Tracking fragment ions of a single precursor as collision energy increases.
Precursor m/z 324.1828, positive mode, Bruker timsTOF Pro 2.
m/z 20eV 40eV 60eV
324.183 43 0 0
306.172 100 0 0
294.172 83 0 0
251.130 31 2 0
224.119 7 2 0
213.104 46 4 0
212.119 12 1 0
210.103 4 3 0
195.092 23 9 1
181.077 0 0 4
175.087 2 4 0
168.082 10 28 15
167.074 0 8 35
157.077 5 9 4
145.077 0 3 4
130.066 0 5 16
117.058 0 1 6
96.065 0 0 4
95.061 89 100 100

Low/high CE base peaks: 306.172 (C18H20N5+) / 95.061 (C5H7N2+).
{"adduct": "[M+H]+", "fragments": "306.172 C18H20N5+; 294.172 C17H20N5+; 213.104 C13H13N2O+; 212.119 C13H14N3+; 195.092 C13H11N2+; 168.082 C12H10N+; 167.074 C12H9N+; 95.061 C5H7N2+", "formula": "C18H21N5O", "smiles": "Cn1ccc(CNC2CCOC2c2ccnn2-c2ccccc2)n1"}
